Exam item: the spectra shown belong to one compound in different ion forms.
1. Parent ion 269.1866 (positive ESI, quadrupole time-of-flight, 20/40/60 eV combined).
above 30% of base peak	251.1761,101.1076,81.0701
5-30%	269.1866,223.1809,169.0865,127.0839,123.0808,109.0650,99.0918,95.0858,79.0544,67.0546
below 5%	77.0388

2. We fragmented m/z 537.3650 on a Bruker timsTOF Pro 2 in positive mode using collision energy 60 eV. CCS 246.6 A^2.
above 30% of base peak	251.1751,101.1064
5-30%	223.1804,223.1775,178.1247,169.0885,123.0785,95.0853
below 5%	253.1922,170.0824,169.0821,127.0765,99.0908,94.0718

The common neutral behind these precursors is 268.1793 from 269.1866 as [M+H]+; 268.1789 from 537.3650 as [2M+H]+.
Formula:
C14H24N2O3
MS2 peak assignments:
from the [M+H]+ precursor, 251.1761 C14H23N2O2+; 169.0865 C9H13O3+; 101.1076 C5H13N2+; 95.0858 C7H11+; 81.0701 C6H9+
Any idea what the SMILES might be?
CN1CCN(C(=O)CC2(CC(=O)O)CCCC2)CC1
Library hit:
2-{1-[2-(4-methylpiperazin-1-yl)-2-oxoethyl]cyclopentyl}acetic acid
